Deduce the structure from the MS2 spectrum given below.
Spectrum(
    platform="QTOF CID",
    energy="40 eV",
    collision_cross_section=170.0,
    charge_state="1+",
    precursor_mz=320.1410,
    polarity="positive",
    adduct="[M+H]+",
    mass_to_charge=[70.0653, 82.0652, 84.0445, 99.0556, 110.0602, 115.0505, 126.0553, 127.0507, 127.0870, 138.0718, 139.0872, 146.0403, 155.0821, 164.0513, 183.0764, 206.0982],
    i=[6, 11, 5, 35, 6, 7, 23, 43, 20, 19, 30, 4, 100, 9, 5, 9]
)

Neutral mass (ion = [M+H]+): 320.1410 - 1.0073 = 319.1337 Da.
Accurate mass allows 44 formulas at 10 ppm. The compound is C16H18FN3O3 (+1.6 ppm, 9 rings plus double bonds).
Main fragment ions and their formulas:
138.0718 C8H9FN+, loss of C8H10N2O3
127.0870 C6H11N2O+, loss of C10H8FNO2
127.0507 C5H7N2O2+, loss of C11H12FNO
126.0553 C6H8NO2+, loss of C10H11FN2O
99.0556 C4H7N2O+, loss of C12H12FNO2
Which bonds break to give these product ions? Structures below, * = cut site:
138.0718 *N1CCc2cccc(F)c21
127.0507 *CN1C(=O)CN(C)C1=O
Our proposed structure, CN1CC(=O)N(CCCC(=O)N2CCc3cccc(F)c32)C1=O, matches the formula C16H18FN3O3.
